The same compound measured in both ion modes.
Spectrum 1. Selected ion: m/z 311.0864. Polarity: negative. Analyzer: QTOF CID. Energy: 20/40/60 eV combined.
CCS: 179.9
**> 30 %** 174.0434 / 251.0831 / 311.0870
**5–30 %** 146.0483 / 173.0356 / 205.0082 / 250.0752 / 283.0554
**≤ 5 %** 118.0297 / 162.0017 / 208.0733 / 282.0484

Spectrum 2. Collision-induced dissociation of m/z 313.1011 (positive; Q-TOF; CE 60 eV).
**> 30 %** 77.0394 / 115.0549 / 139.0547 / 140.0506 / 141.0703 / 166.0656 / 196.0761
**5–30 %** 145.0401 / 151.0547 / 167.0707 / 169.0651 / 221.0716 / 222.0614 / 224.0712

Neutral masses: 312.0937 from 311.0864 as [M-H]-; 312.0938 from 313.1011 as [M+H]+.
- Give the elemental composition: C17H16N2O2S
- Fragment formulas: from the [M-H]- precursor, 251.0831 C15H11N2O2-, 205.0082 C9H5N2O2S-, 174.0434 C9H6N2O2-, 173.0356 C9H5N2O2-, 146.0483 C8H6N2O-
- Identify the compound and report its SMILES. CCSCc1nc2ccc(Oc3ccccc3)cc2c(=O)[nH]1
